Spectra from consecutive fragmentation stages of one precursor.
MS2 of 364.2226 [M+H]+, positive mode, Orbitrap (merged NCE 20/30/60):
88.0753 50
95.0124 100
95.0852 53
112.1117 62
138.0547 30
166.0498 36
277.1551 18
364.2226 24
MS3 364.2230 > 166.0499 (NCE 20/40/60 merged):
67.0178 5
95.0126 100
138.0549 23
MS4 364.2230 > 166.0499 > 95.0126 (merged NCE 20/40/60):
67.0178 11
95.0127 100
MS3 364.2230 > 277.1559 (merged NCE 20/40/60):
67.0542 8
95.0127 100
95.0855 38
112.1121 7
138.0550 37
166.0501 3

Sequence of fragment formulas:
C19H30N3O4+ -(C11H22N2O)-> C8H8NO3+ -(C3H5NO)-> C5H3O2+
C19H30N3O4+ -(C4H9NO)-> C15H21N2O3+
Which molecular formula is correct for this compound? C19H29N3O4. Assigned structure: CC(NC(=O)c1ccoc1)C(=O)NCC1(N2CCOCC2)CCCCC1.
